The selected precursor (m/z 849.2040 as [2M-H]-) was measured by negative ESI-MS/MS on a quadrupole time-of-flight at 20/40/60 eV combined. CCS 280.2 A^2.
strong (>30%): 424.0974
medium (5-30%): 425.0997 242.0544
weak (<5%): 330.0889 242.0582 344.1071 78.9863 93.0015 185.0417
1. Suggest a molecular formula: C21H19N3O5S
2. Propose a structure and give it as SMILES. CS(=O)(=O)CC(NC(=O)Cn1cnc2c(oc3ccccc32)c1=O)c1ccccc1
